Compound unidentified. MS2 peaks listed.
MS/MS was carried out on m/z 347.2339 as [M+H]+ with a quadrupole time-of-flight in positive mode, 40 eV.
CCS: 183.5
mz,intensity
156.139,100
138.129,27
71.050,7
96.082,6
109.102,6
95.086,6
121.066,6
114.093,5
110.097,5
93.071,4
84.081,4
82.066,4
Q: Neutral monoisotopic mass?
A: 346.2256
Q: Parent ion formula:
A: C20H31N2O3+
Q: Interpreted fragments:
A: 156.139 C9H18NO+, 138.129 C9H16N+, 121.066 C8H9O+, 114.093 C6H12NO+, 109.102 C8H13+, 96.082 C6H10N+, 95.086 C7H11+, 71.050 C4H7O+
Q: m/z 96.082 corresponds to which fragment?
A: C6H10N+
Q: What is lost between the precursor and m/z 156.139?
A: C11H13NO2
Q: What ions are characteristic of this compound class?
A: 84.081 = tetrahydropyridinium (piperidine type)
Q: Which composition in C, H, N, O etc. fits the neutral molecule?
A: C20H30N2O3
Q: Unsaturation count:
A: 7
Q: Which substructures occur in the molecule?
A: methoxy; urea; benzene ring; piperidine
Q: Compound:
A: N-[3-(3-methoxyphenyl)propyl]-4-(oxolan-2-yl)piperidine-1-carboxamide
Q: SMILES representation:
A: COc1cccc(CCCNC(=O)N2CCC(C3CCCO3)CC2)c1
